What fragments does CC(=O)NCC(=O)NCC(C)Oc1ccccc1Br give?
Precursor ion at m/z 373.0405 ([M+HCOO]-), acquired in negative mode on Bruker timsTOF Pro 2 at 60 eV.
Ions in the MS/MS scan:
170.946 (100, C6H4BrO-), 78.919 (97, Br-), 113.071 (5, C5H9N2O-)
